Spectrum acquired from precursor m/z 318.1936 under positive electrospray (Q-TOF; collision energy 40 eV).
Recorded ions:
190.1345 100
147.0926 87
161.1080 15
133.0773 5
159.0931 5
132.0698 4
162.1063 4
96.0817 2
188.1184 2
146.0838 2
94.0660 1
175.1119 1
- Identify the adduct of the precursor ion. [M+H]+
- Fragment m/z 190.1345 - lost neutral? C5H8N2O2
- Formula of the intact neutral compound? C16H23N5O2
- Putative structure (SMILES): Cc1ccnc(C2CCN(CC(=O)N3CCNC(=O)C3)CC2)n1
